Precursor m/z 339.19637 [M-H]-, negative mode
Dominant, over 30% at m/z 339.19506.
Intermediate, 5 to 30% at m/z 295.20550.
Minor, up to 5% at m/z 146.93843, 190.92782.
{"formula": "C22H28O3", "fragments": "295.20550 C21H27O-", "class": "Phenylpropanoids and polyketides / Stilbenes", "smiles": "CCCCCCCc1ccc(CCc2cccc(O)c2C(=O)O)cc1", "instrument": "Orbitrap ID-X", "collision_energy": "NCE 20"}
